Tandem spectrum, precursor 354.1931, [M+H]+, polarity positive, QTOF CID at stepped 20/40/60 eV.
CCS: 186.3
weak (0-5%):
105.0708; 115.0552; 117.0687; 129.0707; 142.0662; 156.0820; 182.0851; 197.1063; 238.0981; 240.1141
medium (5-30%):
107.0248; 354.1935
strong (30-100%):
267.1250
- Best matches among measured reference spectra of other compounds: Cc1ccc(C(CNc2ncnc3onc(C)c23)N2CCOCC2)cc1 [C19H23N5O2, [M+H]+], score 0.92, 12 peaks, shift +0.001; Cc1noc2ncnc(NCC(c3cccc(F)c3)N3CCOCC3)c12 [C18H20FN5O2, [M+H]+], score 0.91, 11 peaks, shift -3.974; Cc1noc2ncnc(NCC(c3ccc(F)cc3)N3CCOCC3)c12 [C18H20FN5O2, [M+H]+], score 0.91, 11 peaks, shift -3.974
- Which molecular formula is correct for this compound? C19H23N5O2
- Substructures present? tertiary amine, benzene ring, morpholine, pyrimidine
- Annotated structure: Cc1cccc(C(CNc2ncnc3onc(C)c23)N2CCOCC2)c1
